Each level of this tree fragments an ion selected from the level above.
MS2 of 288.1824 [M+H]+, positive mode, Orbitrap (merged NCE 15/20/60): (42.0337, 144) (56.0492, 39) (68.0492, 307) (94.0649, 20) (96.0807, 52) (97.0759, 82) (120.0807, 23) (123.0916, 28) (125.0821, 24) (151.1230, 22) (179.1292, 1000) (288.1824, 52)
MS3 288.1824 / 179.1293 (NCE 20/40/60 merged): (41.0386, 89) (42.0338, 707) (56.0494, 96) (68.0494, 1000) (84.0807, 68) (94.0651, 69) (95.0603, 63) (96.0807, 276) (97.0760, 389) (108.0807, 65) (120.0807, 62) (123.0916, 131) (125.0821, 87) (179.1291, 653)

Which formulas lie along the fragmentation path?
C15H22N5O+, minus C6H7NO gives C9H15N4+
1. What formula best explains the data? C15H21N5O
2. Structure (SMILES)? Cc1cccnc1OC1CCN(Cc2cn(C)nn2)CC1
